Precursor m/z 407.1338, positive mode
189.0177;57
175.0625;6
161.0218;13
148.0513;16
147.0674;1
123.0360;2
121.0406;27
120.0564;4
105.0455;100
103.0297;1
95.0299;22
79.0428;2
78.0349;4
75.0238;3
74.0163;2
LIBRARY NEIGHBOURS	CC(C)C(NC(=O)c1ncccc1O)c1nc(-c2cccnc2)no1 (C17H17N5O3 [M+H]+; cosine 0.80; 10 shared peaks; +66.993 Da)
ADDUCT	[M+H]+
NEUTRAL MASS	406.1253
CANDIDATE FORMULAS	C19H17F3N4O3 (+3.1 ppm), C12H14F4N10O2 (+6.9 ppm), C14H26ClF2N2O5P (+7.2 ppm), C16H24FN2O7P (-9.8 ppm); 179 CHNOPSFCl formulas within 10 ppm
FORMULA	C19H17F3N4O3
SMILES	CC(C)C(NC(=O)c1ccc(OC(F)(F)F)cc1)c1nc(-c2ccncc2)no1
INSTRUMENT	Bruker timsTOF Pro 2
COLLISION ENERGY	60 eV
CCS	207.7
